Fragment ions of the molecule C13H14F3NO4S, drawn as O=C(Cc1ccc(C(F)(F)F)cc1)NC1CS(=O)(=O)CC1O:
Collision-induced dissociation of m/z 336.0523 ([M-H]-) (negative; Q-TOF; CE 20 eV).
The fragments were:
78.9862 , 100 [CH3O2S-]; 256.0596 , 83 [C12H9F3NO2-]; 159.0443 , 39 [C10H7O2-]; 256.0546 , 20; 336.0562 , 18
Collision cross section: 181.2
